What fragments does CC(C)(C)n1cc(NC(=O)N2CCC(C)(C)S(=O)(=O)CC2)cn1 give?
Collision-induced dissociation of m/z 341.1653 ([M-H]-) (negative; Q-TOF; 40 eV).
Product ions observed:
63.963,61  90.986,41  176.075,100
Collision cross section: 187.8
